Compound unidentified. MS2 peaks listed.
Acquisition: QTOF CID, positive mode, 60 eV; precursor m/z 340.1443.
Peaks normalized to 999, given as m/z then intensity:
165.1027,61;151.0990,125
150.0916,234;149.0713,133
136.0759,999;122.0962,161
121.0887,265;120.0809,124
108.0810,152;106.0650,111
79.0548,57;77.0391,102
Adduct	[M+H]+
Formula	C14H21N5O3S
Smiles	COc1c(C)cnc(Cn2nnc(C(C)(C)S(C)(=O)=O)n2)c1C
